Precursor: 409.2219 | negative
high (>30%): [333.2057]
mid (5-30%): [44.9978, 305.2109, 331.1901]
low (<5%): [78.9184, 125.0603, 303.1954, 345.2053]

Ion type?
[M+HCOO]-
Mass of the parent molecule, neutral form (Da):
364.2250
Possible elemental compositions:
C15H33N4O4P (-0.7 ppm), C19H34F2O2S (-2.9 ppm), C21H32O5 (-3.5 ppm), C15H30F2N6S (+4.5 ppm); 12 CHNOPSFCl formulas within 5 ppm
Top-ranked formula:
C21H32O5
Exercise: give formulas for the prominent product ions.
333.2057 C20H29O4-, 331.1901 C20H27O4-, 305.2109 C19H29O3-
Structural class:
Lipids and lipid-like molecules > Steroids and steroid derivatives > Hydroxysteroids
Compound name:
Tetrahydrocortisone
Putative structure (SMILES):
C1(O)(C(=O)CO)CCC2C3CCC4CC(O)CCC4(C)C3C(=O)CC21C
Instrument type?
Orbitrap ID-X
Which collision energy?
NCE 30
